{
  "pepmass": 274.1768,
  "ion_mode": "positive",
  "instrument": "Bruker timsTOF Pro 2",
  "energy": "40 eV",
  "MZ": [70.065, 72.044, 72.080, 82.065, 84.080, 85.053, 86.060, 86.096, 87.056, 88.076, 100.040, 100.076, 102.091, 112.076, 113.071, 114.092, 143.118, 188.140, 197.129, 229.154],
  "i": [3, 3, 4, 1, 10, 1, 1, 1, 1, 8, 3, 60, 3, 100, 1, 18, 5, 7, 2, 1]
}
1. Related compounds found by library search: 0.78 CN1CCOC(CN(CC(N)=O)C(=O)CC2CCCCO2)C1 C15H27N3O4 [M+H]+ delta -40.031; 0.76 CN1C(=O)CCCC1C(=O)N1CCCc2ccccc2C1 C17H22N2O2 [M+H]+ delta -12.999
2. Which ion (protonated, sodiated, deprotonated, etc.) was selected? [M+H]+
3. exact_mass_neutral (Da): 273.1689
4. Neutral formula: C12H23N3O4
5. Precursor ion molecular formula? C12H24N3O4+
6. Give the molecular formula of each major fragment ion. 114.092 C6H12NO+, 112.076 C6H10NO+, 100.076 C5H10NO+
7. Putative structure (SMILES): COCCC(=O)N(CC(N)=O)CC1CN(C)CCO1
